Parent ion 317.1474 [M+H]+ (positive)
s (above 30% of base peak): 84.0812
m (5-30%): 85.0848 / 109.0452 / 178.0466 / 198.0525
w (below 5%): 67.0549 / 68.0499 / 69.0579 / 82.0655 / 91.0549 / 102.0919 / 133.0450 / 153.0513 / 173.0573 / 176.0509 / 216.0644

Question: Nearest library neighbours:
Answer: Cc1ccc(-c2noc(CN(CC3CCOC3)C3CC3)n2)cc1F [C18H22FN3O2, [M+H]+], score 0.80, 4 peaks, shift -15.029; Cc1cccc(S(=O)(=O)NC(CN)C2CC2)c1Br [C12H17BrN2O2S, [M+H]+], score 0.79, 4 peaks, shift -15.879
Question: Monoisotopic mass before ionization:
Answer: 316.1399
Question: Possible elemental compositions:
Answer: C15H19F3N2O2 (+0.8 ppm), C18H21FN2S (-2.6 ppm), C12H20F4N2O3 (-2.8 ppm), C8H16F4N8O (+5.7 ppm), C15H22F2N2OS (-6.2 ppm); 43 CHNOPSFCl formulas within 10 ppm
Question: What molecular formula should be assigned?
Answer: C15H19F3N2O2
Question: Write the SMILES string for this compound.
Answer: CCC1(O)CN(C(=O)NC(Cc2ccccc2)C(F)(F)F)C1
Question: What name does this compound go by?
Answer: 3-ethyl-3-hydroxy-N-(1,1,1-trifluoro-3-phenylpropan-2-yl)azetidine-1-carboxamide
Question: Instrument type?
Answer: Bruker timsTOF Pro 2
Question: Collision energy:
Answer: 40 eV
Question: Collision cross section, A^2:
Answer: 167.3
